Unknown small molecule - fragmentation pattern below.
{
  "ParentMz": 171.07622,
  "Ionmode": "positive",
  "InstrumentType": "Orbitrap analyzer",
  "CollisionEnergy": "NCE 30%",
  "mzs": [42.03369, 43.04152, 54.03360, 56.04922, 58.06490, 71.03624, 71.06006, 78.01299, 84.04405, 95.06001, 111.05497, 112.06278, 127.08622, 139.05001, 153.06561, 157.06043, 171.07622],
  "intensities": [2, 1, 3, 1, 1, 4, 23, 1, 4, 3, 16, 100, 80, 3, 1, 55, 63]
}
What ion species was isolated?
[M+H]+
Formula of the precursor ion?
C7H11N2O3+
What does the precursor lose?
CH4O (methanol) to 139.05001, CO2 (carbon dioxide) to 127.08622
Neutral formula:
C7H10N2O3
rdbe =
4
Present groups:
carboxylic acid; methoxy; pyrazole
Structure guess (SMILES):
COc1c(C(=O)O)c(C)nn1C
